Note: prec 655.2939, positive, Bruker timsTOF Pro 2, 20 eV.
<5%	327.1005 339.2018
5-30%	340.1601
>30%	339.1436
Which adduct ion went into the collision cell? [2M+Na]+. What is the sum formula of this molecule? C16H20N4O3.
